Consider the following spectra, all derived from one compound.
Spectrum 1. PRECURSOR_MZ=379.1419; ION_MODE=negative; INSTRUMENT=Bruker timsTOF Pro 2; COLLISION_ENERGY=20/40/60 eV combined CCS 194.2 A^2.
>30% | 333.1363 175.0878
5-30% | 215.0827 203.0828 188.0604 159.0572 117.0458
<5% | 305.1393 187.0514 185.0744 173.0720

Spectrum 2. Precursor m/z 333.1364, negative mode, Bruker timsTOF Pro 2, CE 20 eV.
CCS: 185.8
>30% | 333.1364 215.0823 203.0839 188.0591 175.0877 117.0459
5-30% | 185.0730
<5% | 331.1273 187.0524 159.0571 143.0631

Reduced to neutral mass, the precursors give 334.1437 from 379.1419 as [M+HCOO]-, 334.1437 from 333.1364 as [M-H]-.
What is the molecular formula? C19H18N4O2
Fragment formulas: from the [M+HCOO]- precursor, 333.1363 C19H17N4O2-; 203.0828 C11H11N2O2-; 188.0604 C10H8N2O2-; 175.0878 C10H11N2O-; 117.0458 C7H5N2-
Structure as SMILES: Cc1ccc(C(N)=O)cc1NC1CCN(c2ccc(C#N)cc2)C1=O
Proper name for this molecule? 3-{[1-(4-cyanophenyl)-2-oxopyrrolidin-3-yl]amino}-4-methylbenzamide
